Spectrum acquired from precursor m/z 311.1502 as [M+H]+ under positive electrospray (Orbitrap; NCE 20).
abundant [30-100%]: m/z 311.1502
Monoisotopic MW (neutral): 310.1430. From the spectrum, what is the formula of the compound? C17H18N4O2. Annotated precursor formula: C17H19N4O2+.
